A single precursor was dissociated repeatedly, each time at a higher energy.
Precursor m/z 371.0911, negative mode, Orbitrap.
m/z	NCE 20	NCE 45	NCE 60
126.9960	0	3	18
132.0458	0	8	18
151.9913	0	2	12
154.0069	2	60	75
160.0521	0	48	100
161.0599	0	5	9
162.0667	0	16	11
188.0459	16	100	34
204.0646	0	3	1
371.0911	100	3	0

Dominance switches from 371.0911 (C18H16ClN4O3-) to 160.0521 (C8H6N3O-) across the collision energy range.
The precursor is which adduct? [M-H]-
Annotated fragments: 188.0459 C9H6N3O2-, 162.0667 C8H8N3O-, 160.0521 C8H6N3O-, 154.0069 C7H5ClNO-, 151.9913 C7H3ClNO-, 132.0458 C8H6NO-, 126.9960 C6H4ClO-
MolecularFormula: C18H17ClN4O3
Connectivity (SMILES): Cc1nc2cc[nH]n2c(=O)c1CC(=O)NC1CCOc2c(Cl)cccc21
